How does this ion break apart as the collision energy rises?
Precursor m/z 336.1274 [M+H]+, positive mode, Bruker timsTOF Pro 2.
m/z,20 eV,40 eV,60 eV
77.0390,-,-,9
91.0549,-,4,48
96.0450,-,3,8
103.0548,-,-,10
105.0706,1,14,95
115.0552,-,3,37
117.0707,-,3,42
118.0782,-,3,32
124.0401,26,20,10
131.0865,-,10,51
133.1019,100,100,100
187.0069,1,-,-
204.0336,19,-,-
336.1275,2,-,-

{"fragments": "204.0336 C7H10NO4S+, 133.1019 C10H13+, 131.0865 C10H11+, 124.0401 C6H6NO2+, 118.0782 C9H10+, 117.0707 C9H9+, 115.0552 C9H7+, 105.0706 C8H9+", "formula": "C17H21NO4S", "smiles": "Cc1cc(C)cc(C(C)NC(=O)c2ccc(CS(C)(=O)=O)o2)c1", "name": "N-[1-(3,5-dimethylphenyl)ethyl]-5-(methanesulfonylmethyl)furan-2-carboxamide"}
